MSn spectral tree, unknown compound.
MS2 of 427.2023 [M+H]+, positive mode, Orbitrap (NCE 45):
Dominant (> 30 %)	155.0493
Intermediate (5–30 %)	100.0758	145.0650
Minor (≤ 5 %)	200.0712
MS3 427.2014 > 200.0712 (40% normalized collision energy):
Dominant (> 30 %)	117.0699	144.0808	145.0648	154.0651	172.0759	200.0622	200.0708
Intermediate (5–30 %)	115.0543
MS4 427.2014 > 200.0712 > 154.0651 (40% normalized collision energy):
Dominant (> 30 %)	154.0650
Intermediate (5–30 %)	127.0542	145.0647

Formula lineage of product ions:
C27H27N2O3+ -(C15H17NO)-> C12H10NO2+ -(CH2O2)-> C11H8N+
FORMULA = C27H26N2O3
CLASS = Naphthoylindoles
SMILES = Cc1c(C(=O)c2cccc3ccccc23)c2cccc3c2n1C(CN1CCOCC1)CO3
